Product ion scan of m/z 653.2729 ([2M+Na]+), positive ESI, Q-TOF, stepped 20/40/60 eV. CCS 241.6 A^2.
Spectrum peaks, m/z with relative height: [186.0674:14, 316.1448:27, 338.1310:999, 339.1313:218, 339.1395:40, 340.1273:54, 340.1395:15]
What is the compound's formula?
C17H21N3OS
Best-matching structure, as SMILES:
Cc1cccc2nc(N3CCN(C(=O)C4CCC4)CC3)sc12
Name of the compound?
2-(4-cyclobutanecarbonylpiperazin-1-yl)-7-methyl-1,3-benzothiazole
